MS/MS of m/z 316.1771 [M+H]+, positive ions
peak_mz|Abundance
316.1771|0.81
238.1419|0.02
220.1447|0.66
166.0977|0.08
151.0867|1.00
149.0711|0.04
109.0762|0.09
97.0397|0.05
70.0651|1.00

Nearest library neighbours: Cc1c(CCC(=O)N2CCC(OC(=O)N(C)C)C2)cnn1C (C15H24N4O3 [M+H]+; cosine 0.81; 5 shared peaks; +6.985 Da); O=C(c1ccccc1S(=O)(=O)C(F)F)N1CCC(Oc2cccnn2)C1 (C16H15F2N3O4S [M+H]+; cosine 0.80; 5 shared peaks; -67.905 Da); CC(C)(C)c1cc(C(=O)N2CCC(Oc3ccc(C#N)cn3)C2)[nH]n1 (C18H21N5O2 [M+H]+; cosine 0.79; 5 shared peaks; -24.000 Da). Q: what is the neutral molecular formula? C16H21N5O2. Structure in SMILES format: C(CC(=O)N1CCC(Oc2cccnn2)C1)c1c(C)n[nH]c1C. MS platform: Orbitrap ID-X. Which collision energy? NCE 20%.
